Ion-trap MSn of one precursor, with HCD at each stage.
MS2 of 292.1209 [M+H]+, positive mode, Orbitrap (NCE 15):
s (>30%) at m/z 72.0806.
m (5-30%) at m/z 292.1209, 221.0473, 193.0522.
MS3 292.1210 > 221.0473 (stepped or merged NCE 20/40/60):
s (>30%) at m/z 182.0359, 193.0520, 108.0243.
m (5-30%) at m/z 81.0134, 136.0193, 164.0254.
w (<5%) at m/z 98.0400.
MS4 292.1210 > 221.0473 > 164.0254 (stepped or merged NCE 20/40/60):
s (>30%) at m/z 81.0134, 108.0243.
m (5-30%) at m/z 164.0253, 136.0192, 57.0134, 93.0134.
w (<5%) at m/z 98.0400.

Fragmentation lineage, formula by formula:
C13H15FN5O2+ -(C4H9N)-> C9H6FN4O2+ -(C2H3NO)-> C7H3FN3O+
{"formula": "C13H14FN5O2", "smiles": "c1c(F)cc2n[nH]nc2c1C(=O)NCC(=O)N1CCCC1", "name": "6-fluoro-N-[2-oxo-2-(pyrrolidin-1-yl)ethyl]-1H-1,2,3-benzotriazole-4-carboxamide"}
